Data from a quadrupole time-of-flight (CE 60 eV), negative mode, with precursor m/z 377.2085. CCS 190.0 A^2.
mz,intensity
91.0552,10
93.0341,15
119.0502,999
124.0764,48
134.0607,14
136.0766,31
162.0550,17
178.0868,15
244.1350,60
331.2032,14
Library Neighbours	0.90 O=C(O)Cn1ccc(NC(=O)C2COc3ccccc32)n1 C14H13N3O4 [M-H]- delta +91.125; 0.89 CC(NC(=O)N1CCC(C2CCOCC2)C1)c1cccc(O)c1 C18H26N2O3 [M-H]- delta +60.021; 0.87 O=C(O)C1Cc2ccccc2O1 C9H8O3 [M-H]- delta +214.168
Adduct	[M+HCOO]-
Neutral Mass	332.2100
Formula	C19H28N2O3
Name	N-[(1R)-1-(3-hydroxyphenyl)ethyl]-2-[1-(morpholin-4-yl)cyclopentyl]acetamide
Smiles	CC(NC(=O)CC1(N2CCOCC2)CCCC1)c1cccc(O)c1
